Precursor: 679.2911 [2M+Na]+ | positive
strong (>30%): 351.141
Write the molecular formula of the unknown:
C15H19F3N4O
Formula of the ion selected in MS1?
C30H38F6N8NaO2+
MS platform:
Bruker timsTOF Pro 2
CE:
40 eV
CCS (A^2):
257.8
